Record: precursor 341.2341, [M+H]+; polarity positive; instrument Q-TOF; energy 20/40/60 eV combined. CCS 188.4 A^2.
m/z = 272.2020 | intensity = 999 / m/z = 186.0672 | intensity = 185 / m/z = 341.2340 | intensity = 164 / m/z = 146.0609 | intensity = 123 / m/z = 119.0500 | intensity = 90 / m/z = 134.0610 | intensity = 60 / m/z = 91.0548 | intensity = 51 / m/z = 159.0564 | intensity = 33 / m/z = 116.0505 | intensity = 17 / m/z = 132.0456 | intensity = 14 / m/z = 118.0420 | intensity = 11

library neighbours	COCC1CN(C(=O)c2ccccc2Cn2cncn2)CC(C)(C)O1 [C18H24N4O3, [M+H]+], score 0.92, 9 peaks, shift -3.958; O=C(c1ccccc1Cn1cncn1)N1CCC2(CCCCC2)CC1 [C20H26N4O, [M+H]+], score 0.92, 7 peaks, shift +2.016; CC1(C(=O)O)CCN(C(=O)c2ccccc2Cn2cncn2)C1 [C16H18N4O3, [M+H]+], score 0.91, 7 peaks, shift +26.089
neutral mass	340.2263
formula	C20H28N4O
smiles	CCC1(CC)CCCN(C(=O)c2ccccc2Cn2cncn2)CC1
